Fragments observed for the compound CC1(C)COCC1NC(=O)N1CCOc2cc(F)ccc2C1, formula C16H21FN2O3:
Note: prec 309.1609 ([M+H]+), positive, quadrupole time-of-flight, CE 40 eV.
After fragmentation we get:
87.0560,7
97.0453,4
109.0459,7
111.0579,7
123.0612,61
125.0405,53
139.0563,13
151.0563,100
168.0828,43
185.1293,22
194.0620,67
309.1610,8
Ion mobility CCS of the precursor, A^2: 165.5
